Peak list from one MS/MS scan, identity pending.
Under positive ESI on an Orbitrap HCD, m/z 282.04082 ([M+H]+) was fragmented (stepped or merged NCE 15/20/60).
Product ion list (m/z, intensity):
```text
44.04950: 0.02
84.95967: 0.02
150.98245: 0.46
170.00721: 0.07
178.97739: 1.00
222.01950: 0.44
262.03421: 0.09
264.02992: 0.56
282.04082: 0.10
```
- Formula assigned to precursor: C10H11F3NO3S+
- Write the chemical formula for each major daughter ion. 264.02992 C10H9F3NO2S+, 262.03421 C10H10F2NO3S+, 222.01950 C8H7F3NOS+, 178.97739 C6H2F3OS+, 150.98245 C5H2F3S+
- Identify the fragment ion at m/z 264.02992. C10H9F3NO2S+
- MolecularFormula: C10H10F3NO3S
- Calc. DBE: 5
- List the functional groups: carboxylic acid, amide, thiophene, trifluoromethyl
- Which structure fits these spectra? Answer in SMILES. CN(CCC(=O)O)C(=O)c1ccsc1C(F)(F)F
